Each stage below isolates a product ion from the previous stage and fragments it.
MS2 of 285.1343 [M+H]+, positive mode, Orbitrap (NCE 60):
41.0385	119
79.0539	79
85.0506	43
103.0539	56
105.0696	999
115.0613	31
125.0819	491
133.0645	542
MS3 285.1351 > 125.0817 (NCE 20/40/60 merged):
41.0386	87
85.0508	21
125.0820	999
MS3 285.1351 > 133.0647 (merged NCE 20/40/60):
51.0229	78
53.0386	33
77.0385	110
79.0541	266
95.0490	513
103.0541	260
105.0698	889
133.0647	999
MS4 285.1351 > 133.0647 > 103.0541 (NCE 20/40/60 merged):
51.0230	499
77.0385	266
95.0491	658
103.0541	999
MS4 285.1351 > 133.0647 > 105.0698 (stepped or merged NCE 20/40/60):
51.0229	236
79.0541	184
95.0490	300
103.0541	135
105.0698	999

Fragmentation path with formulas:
C15H17N4O2+ -(C10H8O2)-> C5H9N4+
C15H17N4O2+ -(C6H8N4O)-> C9H9O+ -(CH2O)-> C8H7+
C15H17N4O2+ -(C6H8N4O)-> C9H9O+ -(CO)-> C8H9+
- From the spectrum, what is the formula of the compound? C15H16N4O2
- Structure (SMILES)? O=C(Nc1nncn1C1CC1)C1CCOc2ccccc21
